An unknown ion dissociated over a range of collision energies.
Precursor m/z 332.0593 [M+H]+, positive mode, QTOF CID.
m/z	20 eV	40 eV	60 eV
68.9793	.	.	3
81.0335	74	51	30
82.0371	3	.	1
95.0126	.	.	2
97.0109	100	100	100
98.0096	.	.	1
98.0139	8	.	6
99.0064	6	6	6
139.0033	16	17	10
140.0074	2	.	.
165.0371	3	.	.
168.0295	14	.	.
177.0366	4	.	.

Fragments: 168.0295 C7H6NO4+, 139.0033 C6H3O4+, 97.0109 C5H5S+, 81.0335 C5H5O+
Formula: C16H13NO5S
Smiles: O=C(O)c1ccc(C(=O)N(Cc2ccco2)Cc2cccs2)o1
